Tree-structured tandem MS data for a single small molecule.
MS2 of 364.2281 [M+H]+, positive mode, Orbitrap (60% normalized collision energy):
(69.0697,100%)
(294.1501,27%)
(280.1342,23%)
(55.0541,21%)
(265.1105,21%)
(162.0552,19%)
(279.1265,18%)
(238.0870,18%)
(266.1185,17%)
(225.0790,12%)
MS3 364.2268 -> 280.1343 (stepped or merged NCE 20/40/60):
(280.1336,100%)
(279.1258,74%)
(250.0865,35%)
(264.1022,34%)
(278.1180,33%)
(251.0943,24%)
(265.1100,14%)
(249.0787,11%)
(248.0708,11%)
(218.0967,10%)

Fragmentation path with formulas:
C24H30NO2+ -(C6H12)-> C18H18NO2+
State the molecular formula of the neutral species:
C24H29NO2
Class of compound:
Benzenoids / Tetralins
In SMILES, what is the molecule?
Cc1cc2c(cc1C1(c3ccc(C(=O)O)cn3)CC1)C(C)(C)CCC2(C)C
